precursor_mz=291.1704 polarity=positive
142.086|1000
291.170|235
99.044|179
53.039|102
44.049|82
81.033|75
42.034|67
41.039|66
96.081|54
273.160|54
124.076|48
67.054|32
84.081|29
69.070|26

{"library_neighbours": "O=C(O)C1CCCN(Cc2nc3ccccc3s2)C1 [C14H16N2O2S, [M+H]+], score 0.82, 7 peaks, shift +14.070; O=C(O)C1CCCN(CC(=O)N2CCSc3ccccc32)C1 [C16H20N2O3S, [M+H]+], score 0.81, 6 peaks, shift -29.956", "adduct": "[M+H]+", "neutral_mass": "290.1630", "formula": "C16H22N2O3", "smiles": "C1CN(CC(=O)Nc2ccc(C)cc2C)CCC1C(=O)O", "instrument": "Orbitrap ID-X, MSn scans merged into one pseudo-MS2", "collision_energy": "stepped or merged NCE 20/30/40/60"}
